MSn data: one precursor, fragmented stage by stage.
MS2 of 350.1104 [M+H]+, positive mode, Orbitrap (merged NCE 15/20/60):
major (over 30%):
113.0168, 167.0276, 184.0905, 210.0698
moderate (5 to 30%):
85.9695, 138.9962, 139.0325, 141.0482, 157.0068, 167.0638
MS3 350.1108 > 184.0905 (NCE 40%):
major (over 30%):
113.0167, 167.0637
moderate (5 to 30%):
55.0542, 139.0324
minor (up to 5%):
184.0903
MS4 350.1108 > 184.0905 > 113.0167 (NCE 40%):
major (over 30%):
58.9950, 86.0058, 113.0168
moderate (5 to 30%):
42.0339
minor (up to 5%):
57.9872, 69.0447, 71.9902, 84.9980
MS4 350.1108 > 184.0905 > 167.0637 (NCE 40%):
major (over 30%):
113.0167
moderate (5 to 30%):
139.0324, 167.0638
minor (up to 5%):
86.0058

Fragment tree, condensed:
C15H20N5OS2+ -(C7H6N2OS)-> C8H14N3S+ -(C4H9N)-> C4H5N2S+
C15H20N5OS2+ -(C7H6N2OS)-> C8H14N3S+ -(H3N)-> C8H11N2S+
formula: C15H19N5OS2
smiles: O=C(Nc1nc(C2CC2)cs1)NC1CCN(c2nccs2)CC1
